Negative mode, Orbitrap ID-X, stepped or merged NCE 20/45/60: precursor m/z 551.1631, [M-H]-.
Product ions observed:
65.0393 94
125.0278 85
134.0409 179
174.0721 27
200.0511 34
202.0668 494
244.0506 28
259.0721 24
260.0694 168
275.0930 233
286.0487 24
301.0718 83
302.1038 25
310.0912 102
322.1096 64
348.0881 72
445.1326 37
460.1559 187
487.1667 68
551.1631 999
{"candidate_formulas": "C27H34ClF5S2 (-1.2 ppm), C26H26F2N8S2 (+2.5 ppm), C30H22F2N6O3 (-3.2 ppm), C23H27F6N4O3P (-3.8 ppm); 314 CHNOPSFCl formulas within 5 ppm", "formula": "C30H22F2N6O3", "precursor_ion": "C30H21F2N6O3-", "fragments": "487.1667 C29H20FN6O-; 445.1326 C27H17N4O3-; 275.0930 C16H11N4O-; 202.0668 C12H9FNO-", "groups": "amide; benzene ring; pyridine; pyrazole; aryl fluoride", "name": "Merestinib", "smiles": "Cc1ccc(C(=O)Nc2ccc(Oc3cc4cnn(C)c4cc3-c3cn[nH]c3)c(F)c2)c(=O)n1-c1ccc(F)cc1"}
